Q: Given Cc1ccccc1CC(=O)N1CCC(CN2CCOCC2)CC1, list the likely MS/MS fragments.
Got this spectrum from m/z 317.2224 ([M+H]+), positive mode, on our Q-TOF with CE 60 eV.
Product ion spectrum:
# m/z int
98.0969 1000
105.0703 644
77.0387 114
79.0544 108
103.0547 76
100.0760 24
69.0701 23
CCS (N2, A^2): 169.3
